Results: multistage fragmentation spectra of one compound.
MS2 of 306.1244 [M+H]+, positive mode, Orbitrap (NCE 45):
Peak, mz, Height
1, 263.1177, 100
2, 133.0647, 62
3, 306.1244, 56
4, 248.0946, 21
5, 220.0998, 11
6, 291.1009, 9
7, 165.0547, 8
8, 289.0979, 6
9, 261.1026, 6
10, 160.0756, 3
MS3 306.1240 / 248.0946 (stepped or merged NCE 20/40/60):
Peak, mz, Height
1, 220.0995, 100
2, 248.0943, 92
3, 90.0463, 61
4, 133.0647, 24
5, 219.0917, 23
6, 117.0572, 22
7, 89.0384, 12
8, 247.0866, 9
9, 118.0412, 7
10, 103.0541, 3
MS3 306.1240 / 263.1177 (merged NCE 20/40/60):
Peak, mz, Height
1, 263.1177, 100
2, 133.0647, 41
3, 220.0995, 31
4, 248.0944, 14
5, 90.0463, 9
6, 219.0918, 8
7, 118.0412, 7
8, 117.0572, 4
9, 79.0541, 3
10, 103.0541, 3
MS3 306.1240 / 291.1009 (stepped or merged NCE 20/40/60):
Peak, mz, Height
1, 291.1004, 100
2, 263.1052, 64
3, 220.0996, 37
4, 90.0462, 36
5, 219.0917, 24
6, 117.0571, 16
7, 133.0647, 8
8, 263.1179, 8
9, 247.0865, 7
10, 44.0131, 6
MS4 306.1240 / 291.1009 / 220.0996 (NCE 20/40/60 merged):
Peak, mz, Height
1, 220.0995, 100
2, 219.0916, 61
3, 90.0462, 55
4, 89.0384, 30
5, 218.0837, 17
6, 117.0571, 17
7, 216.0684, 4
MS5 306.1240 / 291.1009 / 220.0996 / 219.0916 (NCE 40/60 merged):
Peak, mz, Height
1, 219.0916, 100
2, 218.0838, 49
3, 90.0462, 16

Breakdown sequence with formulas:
C18H16N3O2+, minus C2H4NO gives C16H12N2O+
C18H16N3O2+, minus CHNO gives C17H15N2O+
C18H16N3O2+, minus CH3 gives C17H13N3O2+, minus C2HNO2 gives C15H12N2+, minus H gives C15H11N2+
formula: C18H15N3O2
smiles: COc1ccc(-c2ccnc(-c3ccc(C(N)=O)cc3)n2)cc1
